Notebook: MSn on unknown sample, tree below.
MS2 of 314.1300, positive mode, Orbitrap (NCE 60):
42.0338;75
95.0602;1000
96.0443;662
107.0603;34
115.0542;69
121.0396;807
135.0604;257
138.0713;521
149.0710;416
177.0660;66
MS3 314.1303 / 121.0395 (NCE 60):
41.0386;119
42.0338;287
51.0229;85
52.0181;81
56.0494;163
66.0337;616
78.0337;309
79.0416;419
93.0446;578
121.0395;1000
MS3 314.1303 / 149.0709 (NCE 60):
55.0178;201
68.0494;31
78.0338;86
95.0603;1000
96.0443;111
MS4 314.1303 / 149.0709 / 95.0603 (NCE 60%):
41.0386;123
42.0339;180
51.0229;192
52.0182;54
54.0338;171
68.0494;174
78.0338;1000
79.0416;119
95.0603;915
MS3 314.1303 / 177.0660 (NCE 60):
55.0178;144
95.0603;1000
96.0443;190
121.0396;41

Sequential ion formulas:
C17H17FN3O2+, minus C11H12FNO gives C6H5N2O+
C17H17FN3O2+, minus C9H8FNO gives C8H9N2O+, minus C3H2O gives C5H7N2+
C17H17FN3O2+, minus C8H8FN gives C9H9N2O2+
adduct	[M+H]+
formula	C17H16FN3O2
smiles	CN1C(=O)CC(C(=O)Nc2ccncc2)C1c1ccc(F)cc1
